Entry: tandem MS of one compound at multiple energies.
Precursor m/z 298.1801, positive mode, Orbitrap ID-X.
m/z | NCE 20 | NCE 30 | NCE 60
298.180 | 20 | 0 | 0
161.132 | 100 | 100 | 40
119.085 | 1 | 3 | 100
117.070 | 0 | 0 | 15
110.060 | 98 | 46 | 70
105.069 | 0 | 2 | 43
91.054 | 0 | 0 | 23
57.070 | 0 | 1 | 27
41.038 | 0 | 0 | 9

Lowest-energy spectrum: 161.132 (C12H17+) on top. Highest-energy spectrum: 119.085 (C9H11+) on top.
1. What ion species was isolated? [M+H]+
2. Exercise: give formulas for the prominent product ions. 161.132 C12H17+; 119.085 C9H11+; 117.070 C9H9+; 110.060 C6H8NO+; 105.069 C8H9+; 91.054 C7H7+; 57.070 C4H9+
3. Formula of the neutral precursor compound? C19H23NO2
4. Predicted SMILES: CC(C)Cc1ccc(C(C)C(=O)OCc2ccccn2)cc1
5. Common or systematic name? ibuprofen piconol
